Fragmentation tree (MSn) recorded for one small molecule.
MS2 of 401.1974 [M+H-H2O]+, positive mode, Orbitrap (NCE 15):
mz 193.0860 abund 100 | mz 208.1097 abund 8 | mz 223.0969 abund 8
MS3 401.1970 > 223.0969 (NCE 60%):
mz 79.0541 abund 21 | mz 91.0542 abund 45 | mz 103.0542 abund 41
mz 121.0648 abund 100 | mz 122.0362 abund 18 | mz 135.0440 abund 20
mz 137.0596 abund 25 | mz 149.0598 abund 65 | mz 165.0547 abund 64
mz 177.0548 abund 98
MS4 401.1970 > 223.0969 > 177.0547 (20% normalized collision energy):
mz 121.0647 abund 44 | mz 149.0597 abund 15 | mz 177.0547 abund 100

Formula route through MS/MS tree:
C23H29O6+ -(C11H14O2)-> C12H15O4+ -(C2H6O)-> C10H9O3+
- Assigned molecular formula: C23H30O7
- Any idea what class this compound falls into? Lignans, neolignans and related compounds
- NPClassifier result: Shikimates and Phenylpropanoids / Lignans
- Structure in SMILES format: C=CCc1cc(OC)c(OC(C)C(O)c2cc(OC)c(OC)c(OC)c2)c(OC)c1
- Substance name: 2-(4-Allyl-2,6-dimethoxyphenoxy)-1-(3,4,5-trimethoxyphenyl)-1-propanol
- Reported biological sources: Rhaphidophora decursiva
